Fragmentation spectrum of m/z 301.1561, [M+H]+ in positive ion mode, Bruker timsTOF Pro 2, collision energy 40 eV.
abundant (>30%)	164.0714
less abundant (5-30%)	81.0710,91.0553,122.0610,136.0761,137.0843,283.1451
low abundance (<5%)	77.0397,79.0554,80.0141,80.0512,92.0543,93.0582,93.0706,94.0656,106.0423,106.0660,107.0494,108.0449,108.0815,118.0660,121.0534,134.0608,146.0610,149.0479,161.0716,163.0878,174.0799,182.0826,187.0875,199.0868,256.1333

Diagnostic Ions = 77.0397 = phenyl
Formula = C17H20N2O3
Rdbe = 9
Smiles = COc1ccc(C)cc1NC(=O)c1noc2c1CCCCC2
